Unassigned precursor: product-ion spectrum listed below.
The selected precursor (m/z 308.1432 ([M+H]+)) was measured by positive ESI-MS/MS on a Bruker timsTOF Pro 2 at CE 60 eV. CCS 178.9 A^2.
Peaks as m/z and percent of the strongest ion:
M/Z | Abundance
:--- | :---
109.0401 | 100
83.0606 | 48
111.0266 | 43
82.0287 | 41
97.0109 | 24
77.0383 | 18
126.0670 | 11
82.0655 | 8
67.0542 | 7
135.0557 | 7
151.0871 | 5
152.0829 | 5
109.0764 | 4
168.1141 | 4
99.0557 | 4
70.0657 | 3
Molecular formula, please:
C15H21N3O2S
In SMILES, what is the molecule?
CC(C)c1nn(C)cc1C(=O)NC(CCO)c1cccs1
